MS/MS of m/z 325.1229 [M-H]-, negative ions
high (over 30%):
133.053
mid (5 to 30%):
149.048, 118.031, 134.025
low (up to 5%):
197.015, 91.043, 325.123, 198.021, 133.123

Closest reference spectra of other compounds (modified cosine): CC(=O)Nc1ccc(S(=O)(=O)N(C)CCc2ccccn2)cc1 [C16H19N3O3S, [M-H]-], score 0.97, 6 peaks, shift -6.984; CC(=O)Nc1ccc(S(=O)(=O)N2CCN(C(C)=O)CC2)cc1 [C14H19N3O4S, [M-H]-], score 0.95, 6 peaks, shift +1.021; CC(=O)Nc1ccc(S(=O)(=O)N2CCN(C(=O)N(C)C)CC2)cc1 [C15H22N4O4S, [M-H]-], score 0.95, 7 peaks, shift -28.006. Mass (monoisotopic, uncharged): 326.1300. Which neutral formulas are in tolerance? C15H22N2O4S (+0.5 ppm), C8H17ClF2N10 (+2.3 ppm), C14H27ClO4S (-5.2 ppm), C11H21F2N4O3P (-5.4 ppm), C12H24Cl2N4O2 (+7.8 ppm); 54 CHNOPSFCl formulas within 10 ppm. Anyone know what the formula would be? C15H22N2O4S. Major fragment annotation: 197.015 C8H7NO3S-, 133.053 C8H7NO-, 118.031 C7H4NO-, 91.043 C6H5N-. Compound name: N-(4-{[2-(1-hydroxyethyl)piperidin-1-yl]sulfonyl}phenyl)acetamide. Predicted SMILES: CC(=O)Nc1ccc(S(=O)(=O)N2CCCCC2C(C)O)cc1. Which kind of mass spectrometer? Bruker timsTOF Pro 2. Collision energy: 40 eV. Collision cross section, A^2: 176.6.
